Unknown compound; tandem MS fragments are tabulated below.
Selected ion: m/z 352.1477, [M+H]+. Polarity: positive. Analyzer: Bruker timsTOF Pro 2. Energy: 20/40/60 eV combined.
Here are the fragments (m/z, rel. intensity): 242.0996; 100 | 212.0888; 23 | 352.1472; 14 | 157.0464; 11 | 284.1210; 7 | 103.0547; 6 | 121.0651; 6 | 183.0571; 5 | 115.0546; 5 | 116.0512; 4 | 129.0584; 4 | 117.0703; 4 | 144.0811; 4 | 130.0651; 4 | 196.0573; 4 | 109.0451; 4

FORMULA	C17H19F2N3O3
SMILES	FC(F)Oc1cccc(C2CN(Cc3noc(C4CC4)n3)CCO2)c1
